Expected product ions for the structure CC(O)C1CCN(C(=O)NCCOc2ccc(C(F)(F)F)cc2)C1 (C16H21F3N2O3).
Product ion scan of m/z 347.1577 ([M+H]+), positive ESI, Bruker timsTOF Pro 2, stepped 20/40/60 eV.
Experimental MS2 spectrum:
79.056 (2), 81.071 (5), 98.098 (72), 99.081 (4), 116.108 (21), 124.077 (4), 142.087 (88), 185.129 (19), 329.148 (4), 347.159 (100)
Collision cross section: 184.3
